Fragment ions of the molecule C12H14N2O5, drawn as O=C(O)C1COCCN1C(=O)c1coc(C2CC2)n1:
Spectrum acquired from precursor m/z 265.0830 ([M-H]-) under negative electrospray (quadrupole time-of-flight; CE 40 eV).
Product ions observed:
m_z: [108.045, 152.036]
i: [100, 8]
CCS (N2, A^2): 166.1
